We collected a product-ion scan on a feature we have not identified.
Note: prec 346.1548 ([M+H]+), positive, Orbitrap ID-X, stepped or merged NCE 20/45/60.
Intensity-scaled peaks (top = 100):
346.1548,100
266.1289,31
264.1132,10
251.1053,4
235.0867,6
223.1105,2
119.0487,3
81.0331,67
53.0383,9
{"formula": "C21H19N3O2", "smiles": "COc1ccc(-c2nc(N(C)Cc3ccco3)c3ccccc3n2)cc1", "name": "N-[(FURAN-2-YL)METHYL]-2-(4-METHOXYPHENYL)-N-METHYLQUINAZOLIN-4-AMINE"}
